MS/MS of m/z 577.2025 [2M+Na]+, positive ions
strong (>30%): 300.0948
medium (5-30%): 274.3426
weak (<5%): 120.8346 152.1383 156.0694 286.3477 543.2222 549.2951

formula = C13H15N3O4
groups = carboxylic acid, amide, urea, benzene ring, pyrrolidine
smiles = NC(=O)N1CCC(NC(=O)c2cccc(C(=O)O)c2)C1
instrument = Bruker timsTOF Pro 2
collision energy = 40 eV
ccs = 271.4
